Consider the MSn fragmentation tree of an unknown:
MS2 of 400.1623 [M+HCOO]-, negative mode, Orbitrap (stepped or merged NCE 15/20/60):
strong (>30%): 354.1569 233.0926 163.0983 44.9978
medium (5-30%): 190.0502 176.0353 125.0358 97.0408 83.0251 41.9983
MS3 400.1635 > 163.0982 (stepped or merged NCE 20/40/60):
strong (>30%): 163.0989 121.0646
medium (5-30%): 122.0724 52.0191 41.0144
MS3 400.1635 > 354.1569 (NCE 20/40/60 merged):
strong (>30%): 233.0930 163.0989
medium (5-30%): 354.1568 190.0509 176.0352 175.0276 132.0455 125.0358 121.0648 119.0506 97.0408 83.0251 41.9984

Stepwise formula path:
C19H22N5O5- -(CH2O2)-> C18H20N5O3-
1. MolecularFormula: C18H21N5O3
2. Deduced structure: COc1ccccc1C(=O)NCC(=O)N1CCn2c(nnc2C2CC2)C1
